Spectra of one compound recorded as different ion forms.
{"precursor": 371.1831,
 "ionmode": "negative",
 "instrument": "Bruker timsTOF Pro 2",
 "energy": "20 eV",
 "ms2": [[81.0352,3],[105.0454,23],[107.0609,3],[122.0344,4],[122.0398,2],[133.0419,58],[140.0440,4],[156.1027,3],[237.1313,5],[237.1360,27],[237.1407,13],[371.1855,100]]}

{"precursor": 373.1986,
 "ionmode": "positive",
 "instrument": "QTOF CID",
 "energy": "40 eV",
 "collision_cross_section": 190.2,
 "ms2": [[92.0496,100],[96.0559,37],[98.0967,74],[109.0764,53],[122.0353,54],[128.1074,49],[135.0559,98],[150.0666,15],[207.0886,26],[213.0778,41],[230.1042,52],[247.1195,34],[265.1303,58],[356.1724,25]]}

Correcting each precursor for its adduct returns 372.1904 from 371.1831 as [M-H]-, 372.1913 from 373.1986 as [M+H]+.
- Formula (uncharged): C18H24N6O3
- Major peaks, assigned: from the [M-H]- precursor, 237.1360 C11H17N4O2-; 133.0419 C7H5N2O-; 122.0344 C5H4N3O-; 105.0454 C6H5N2-
- Identify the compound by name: 3-{1-[2-(2,6-dimethylmorpholin-4-yl)-2-oxoethyl]-1H-pyrazol-4-yl}-1-[(pyridin-3-yl)methyl]urea
- Canonical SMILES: CC1CN(C(=O)Cn2cc(NC(=O)NCc3cccnc3)cn2)CC(C)O1
